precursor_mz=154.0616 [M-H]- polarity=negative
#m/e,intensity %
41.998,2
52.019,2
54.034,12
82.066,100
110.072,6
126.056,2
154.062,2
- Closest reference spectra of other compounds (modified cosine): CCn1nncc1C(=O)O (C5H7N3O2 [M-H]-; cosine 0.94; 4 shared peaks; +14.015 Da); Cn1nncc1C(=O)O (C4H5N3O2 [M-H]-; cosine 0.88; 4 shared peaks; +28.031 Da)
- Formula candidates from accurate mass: C6H9N3O2 (-3.9 ppm)
- Give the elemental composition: C6H9N3O2
- Predicted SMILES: c1(C(=O)O)c(C)nnn1CC
- MS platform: Orbitrap ID-X
- Energy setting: NCE 20
